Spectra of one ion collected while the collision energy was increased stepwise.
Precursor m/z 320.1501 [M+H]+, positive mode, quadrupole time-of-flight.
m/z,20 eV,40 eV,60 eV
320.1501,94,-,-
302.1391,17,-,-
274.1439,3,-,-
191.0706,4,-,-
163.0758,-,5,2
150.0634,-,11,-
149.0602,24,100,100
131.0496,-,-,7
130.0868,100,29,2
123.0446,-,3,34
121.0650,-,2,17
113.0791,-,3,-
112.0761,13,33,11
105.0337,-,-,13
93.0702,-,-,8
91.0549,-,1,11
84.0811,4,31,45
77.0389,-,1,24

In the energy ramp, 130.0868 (C6H12NO2+) starts as the base peak and 149.0602 (C9H9O2+) ends as it.
formula: C17H21NO5
smiles: OC(=O)C1CCCN(C(=O)CCc2ccc3c(c2)OCCO3)C1
